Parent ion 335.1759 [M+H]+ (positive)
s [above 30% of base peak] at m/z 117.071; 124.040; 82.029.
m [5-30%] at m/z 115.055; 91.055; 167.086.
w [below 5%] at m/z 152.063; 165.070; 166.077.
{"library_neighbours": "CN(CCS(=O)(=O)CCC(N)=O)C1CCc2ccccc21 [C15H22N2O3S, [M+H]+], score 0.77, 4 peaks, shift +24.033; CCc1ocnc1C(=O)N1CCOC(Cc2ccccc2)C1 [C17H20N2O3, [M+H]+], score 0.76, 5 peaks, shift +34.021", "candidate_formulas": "C8H21F3N8O3 (-0.7 ppm), C21H22N2O2 (+1.5 ppm), C13H26N4O4S (+3.4 ppm), C9H19F5N8 (+10.0 ppm); 39 CHNOPSFCl formulas within 10 ppm", "formula": "C21H22N2O2", "fragments": "124.040 C6H6NO2+; 117.071 C9H9+; 82.029 C4H4NO+", "diagnostic_ions": "91.055 = benzyl/tropylium", "groups": "amide; benzene ring", "smiles": "Cc1noc(C)c1C(=O)NCCC(c1ccccc1)c1ccccc1", "instrument": "Bruker timsTOF Pro 2", "collision_energy": "40 eV", "ccs": "181.4"}
